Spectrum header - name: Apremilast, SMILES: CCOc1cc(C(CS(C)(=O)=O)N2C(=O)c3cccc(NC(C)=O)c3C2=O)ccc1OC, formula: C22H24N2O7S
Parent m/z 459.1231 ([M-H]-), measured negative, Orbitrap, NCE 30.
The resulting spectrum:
**above 30% of base peak** 78.9853, 203.0452
**5-30%** 63.9618, 202.0499, 379.1291, 441.1115, 459.1224
**below 5%** 160.0396, 161.0347, 377.1496, 395.1602, 399.1013
